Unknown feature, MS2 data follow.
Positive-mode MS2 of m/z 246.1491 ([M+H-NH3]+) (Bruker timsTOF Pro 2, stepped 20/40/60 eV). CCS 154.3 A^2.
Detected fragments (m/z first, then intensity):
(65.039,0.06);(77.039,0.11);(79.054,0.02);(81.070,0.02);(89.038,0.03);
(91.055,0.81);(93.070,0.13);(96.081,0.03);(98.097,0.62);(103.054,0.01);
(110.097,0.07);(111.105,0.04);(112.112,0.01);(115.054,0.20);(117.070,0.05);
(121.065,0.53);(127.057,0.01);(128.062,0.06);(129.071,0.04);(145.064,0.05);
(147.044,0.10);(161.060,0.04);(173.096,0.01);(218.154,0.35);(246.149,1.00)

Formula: C15H22N2O2
Smiles: CC1CCN(C(=O)COc2cccc(CN)c2)CC1
